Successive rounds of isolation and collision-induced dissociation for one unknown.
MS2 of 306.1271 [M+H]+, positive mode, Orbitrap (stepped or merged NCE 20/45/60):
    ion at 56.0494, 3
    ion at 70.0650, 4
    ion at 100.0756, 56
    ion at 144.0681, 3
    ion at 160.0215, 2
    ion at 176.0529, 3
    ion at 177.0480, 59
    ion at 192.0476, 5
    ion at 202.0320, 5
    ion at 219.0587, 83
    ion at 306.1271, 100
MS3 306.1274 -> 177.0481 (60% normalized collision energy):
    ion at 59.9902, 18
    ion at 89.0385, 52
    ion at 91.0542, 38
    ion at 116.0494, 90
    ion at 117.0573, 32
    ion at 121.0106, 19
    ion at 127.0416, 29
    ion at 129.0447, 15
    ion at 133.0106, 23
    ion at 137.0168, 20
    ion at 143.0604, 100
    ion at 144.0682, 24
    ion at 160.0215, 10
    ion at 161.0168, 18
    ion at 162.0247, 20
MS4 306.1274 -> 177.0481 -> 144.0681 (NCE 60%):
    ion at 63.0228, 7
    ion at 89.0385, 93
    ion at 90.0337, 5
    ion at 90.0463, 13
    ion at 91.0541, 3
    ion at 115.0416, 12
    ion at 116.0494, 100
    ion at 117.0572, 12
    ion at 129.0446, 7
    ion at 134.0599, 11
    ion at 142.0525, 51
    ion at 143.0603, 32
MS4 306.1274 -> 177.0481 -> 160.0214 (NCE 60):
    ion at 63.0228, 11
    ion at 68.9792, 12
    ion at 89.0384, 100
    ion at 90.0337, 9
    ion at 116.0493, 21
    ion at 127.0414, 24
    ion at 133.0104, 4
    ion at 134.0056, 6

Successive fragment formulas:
C15H20N3O2S+ -(C6H11NO2)-> C9H9N2S+ -(HS)-> C9H8N2+
C15H20N3O2S+ -(C6H11NO2)-> C9H9N2S+ -(H3N)-> C9H6NS+
formula	C15H19N3O2S
smiles	O=c1[nH]c(CN2CCOCC2)nc2sc3c(c12)CCCC3
